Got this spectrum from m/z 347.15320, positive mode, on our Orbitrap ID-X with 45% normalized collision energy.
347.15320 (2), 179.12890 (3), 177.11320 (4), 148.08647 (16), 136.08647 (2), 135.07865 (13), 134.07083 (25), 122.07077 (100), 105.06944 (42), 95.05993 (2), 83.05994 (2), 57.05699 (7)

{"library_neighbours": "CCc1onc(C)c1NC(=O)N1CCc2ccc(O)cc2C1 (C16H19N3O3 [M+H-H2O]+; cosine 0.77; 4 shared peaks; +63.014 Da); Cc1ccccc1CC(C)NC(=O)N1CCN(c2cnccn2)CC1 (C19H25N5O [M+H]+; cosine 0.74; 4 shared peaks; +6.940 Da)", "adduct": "[M+H]+", "formula": "C17H22N4O2S", "fragments": "134.07083 C7H8N3+; 122.07077 C6H8N3+; 105.06944 C8H9+", "smiles": "Cc1ccc(N2CC(N(C)S(=O)(=O)CCc3ccccc3)C2)nn1"}
